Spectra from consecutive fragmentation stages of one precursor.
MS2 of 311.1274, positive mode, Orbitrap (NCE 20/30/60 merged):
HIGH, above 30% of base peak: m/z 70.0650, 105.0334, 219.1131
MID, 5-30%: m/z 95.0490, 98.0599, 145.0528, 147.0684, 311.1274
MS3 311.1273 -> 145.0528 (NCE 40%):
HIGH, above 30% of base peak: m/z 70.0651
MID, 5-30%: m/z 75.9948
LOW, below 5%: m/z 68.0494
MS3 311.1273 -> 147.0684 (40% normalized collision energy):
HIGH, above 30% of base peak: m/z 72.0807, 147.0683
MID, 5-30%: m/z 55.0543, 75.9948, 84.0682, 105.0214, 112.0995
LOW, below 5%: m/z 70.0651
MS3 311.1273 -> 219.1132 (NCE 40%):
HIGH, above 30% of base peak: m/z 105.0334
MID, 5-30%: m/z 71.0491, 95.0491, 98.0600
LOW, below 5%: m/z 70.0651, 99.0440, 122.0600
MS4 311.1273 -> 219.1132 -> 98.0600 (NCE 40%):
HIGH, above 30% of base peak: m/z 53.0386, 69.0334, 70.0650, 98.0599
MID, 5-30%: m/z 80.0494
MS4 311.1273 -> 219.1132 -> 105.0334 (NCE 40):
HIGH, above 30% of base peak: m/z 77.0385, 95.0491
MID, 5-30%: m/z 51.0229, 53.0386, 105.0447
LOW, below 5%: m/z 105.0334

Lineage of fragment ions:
C14H20ClN4O2+ -(C8H10N2O2)-> C6H10ClN2+
C14H20ClN4O2+ -(C8H8N2O2)-> C6H12ClN2+
C14H20ClN4O2+ -(C2H5ClN2)-> C12H15N2O2+ -(C7H7NO)-> C5H8NO+
C14H20ClN4O2+ -(C2H5ClN2)-> C12H15N2O2+ -(C5H10N2O)-> C7H5O+
Adduct: [M+H]+
Formula: C14H19ClN4O2
Class: Benzene and substituted derivatives / Benzoic acids and derivatives
Name: Cl-amidine
Smiles: NC(=O)C(CCCN=C(N)CCl)NC(=O)c1ccccc1
